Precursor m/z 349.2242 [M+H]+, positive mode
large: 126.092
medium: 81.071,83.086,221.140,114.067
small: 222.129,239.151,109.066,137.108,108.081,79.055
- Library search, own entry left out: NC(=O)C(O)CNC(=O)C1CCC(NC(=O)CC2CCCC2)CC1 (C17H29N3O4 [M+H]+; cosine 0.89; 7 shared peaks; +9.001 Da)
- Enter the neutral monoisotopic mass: 348.2161
- Best-fit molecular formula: C18H28N4O3
- Can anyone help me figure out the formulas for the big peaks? 221.140 C11H17N4O+; 126.092 C7H12NO+; 114.067 C4H8N3O+; 83.086 C6H11+; 81.071 C6H9+
- Best-matching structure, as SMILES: Cc1nc(CNC(=O)C2CCC(NC(=O)CC3CCCC3)CC2)no1
- Which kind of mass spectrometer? Bruker timsTOF Pro 2
- Energy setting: 40 eV
- Collision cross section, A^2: 191.8
